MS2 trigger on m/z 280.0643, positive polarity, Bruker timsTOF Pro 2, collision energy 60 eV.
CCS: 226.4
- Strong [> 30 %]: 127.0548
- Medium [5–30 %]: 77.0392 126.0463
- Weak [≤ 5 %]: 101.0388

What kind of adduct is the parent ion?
[M+H]+
Exact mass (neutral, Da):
279.0565
Fragment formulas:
127.0548 C10H7+; 126.0463 C10H6+; 77.0392 C6H5+
Suggest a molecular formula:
C13H13NO4S
Sum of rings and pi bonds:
8
Identify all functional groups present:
carboxylic acid; sulfonamide; benzene ring
Compound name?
(2R)-2-(naphthalene-2-sulfonamido)propanoic acid
Which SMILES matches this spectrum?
CC(NS(=O)(=O)c1ccc2ccccc2c1)C(=O)O
